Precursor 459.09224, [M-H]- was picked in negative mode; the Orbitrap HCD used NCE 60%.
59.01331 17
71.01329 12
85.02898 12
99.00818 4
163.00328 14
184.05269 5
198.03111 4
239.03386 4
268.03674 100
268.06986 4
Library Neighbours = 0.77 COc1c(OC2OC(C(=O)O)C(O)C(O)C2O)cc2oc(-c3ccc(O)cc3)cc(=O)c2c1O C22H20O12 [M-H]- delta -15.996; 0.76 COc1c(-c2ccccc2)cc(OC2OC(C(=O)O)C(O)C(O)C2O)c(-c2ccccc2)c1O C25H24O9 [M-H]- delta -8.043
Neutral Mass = 460.1006
Formula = C22H20O11
Precursor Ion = C22H19O11-
Fragments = 268.03674 C15H8O5-; 85.02898 C4H5O2-; 59.01331 C2H3O2-
Diagnostic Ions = 59.01331 = acetate or sugar cross-ring ion
Smiles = c12c(O)cc(OC3OC(C(=O)O)C(O)C(O)C3O)c(OC)c1oc(-c1ccccc1)cc2=O
Name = Wogonoside
